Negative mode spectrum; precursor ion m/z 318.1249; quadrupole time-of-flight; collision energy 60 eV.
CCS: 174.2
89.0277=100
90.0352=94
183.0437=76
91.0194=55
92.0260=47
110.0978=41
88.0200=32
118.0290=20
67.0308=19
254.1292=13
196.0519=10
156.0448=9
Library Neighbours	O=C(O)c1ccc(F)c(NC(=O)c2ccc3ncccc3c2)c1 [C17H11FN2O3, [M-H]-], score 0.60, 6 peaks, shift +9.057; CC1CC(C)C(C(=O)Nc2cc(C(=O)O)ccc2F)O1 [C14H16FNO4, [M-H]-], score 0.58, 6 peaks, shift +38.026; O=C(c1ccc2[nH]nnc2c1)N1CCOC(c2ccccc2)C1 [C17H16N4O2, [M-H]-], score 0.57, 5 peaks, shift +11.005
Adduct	[M-H]-
Candidate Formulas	C12H17N9S (-1.8 ppm), C9H23F2N5OS2 (+3.0 ppm), C16H18FN3O3 (-3.3 ppm), C7H14F5N9 (+9.2 ppm); 43 CHNOPSFCl formulas within 10 ppm
Formula	C16H18FN3O3
Fragments	118.0290 C7H4NO-, 91.0194 C6H3O-, 90.0352 C6H4N-
Smiles	CCC(CC)n1nccc1C(=O)Nc1cc(C(=O)O)ccc1F
